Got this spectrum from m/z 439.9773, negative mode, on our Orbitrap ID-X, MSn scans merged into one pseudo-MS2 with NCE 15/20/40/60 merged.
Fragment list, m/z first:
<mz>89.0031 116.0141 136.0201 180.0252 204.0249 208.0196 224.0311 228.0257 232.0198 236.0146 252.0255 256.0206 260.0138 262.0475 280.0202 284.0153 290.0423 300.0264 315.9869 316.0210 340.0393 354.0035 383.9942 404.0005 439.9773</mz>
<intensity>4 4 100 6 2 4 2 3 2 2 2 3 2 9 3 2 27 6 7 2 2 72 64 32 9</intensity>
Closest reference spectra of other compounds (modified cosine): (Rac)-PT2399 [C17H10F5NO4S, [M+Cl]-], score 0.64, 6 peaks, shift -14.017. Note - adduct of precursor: [M+Cl]-. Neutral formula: C16H8F5NO4S. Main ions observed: 404.0005 C16H7F5NO4S-; 383.9942 C16H6F4NO4S-; 136.0201 C7H3FNO-. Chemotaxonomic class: Ethers. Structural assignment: N#Cc1cc(F)cc(Oc2ccc3c(c2C(F)F)C(O)C(F)(F)S3(=O)=O)c1. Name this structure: HIF-2alpha-IN-1.
